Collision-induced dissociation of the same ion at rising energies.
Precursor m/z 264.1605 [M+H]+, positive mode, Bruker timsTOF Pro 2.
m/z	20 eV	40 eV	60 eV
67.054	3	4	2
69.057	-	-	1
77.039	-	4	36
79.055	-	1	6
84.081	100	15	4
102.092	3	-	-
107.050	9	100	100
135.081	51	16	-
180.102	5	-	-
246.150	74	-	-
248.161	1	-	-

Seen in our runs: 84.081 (C5H10N+) tops the low-energy scan, 107.050 (C7H7O+) tops the high-energy scan.
1. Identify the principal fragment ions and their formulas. 246.150 C15H20NO2+; 135.081 C9H11O+; 107.050 C7H7O+; 84.081 C5H10N+; 77.039 C6H5+
2. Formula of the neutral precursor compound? C15H21NO3
3. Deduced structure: CCOc1ccc(CC(=O)NCC2(O)CCC2)cc1
